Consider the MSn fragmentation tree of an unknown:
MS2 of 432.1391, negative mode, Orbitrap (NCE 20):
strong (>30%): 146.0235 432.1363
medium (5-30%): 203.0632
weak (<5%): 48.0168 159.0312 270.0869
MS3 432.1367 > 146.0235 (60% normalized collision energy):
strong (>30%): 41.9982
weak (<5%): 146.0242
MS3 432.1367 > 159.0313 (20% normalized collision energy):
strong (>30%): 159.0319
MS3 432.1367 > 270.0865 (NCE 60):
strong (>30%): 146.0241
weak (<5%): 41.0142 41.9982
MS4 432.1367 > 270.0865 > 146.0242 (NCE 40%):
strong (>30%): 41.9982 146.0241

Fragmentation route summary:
C24H22N3O3S- -(C15H17N2OS)-> C9H5NO2-
- Precursor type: [M-H]-
- Neutral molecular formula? C24H23N3O3S
- SMILES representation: Cc1ccc(-c2nc(NC(=O)C(C(C)C)N3C(=O)c4ccccc4C3=O)sc2C)cc1
